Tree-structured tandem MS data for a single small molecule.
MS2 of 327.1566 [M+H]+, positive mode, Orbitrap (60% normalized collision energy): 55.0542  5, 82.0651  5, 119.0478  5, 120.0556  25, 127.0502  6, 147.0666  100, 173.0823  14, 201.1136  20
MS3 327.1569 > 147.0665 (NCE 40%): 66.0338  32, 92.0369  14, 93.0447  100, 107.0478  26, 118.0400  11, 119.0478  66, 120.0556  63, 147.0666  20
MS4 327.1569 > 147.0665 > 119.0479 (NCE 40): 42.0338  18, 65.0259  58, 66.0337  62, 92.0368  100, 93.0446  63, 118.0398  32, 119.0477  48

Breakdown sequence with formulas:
C16H19N6O2+ -(C9H12N2O2)-> C7H7N4+ -(CH2N)-> C6H5N3+
formula: C16H18N6O2
smiles: COc1cnc(OC2CCN(c3ccc4nccn4n3)CC2)nc1
name: 2-[(1-{imidazo[1,2-b]pyridazin-6-yl}piperidin-4-yl)oxy]-5-methoxypyrimidine
